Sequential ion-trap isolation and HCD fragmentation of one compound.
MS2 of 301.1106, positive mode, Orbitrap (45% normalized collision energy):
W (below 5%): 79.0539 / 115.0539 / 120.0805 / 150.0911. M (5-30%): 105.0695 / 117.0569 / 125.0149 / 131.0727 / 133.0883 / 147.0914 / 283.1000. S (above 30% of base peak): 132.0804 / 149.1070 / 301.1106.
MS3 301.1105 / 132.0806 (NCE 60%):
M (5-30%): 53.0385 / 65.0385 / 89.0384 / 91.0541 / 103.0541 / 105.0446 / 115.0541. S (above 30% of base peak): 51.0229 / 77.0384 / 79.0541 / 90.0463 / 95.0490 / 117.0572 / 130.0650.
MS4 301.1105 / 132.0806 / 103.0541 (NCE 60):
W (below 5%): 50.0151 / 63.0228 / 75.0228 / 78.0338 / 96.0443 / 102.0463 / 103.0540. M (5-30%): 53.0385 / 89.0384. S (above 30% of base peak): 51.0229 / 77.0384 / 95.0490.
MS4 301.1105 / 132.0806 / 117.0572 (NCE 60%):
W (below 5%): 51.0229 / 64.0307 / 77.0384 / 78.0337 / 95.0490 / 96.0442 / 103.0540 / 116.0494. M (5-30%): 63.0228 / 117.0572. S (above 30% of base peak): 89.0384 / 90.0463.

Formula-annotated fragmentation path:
C17H18ClN2O+, minus C8H8ClNO gives C9H10N+, minus CH3N gives C8H7+
C17H18ClN2O+, minus C8H8ClNO gives C9H10N+, minus CH3 gives C8H7N+
What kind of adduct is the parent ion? [M+H]+
Elemental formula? C17H17ClN2O
Elucidated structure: C(=O)(Cc1ccc(Cl)cc1)NCc1cncc(C2CC2)c1
